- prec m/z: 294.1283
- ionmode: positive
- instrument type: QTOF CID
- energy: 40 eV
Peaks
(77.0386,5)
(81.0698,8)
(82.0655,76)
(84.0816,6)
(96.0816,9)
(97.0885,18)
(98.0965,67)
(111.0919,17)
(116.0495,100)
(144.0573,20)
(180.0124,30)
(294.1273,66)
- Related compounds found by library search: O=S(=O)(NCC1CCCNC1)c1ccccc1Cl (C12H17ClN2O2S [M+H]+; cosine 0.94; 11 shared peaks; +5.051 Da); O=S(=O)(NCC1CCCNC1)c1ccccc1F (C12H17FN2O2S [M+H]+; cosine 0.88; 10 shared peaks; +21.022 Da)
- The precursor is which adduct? [M+H]+
- What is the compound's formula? C14H19N3O2S
- What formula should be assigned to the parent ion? C14H20N3O2S+
- Motif-indicating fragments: 84.0816 = tetrahydropyridinium (piperidine type), 77.0386 = phenyl
- Identify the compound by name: 4-cyano-2-methyl-N-[(piperidin-3-yl)methyl]benzene-1-sulfonamide
- Give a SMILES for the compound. Cc1cc(C#N)ccc1S(=O)(=O)NCC1CCCNC1
